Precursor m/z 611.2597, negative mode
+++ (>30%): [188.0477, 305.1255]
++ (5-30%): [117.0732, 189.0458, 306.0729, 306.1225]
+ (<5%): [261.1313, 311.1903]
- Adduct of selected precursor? [2M-H]-
- Formula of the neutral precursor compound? C14H18N4O4
- Proposed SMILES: Cc1[nH]c2ccnn2c(=O)c1CC(=O)NC(C(=O)O)C(C)C
- Which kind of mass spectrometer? Bruker timsTOF Pro 2
- Collision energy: stepped 20/40/60 eV
- CCS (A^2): 278.9
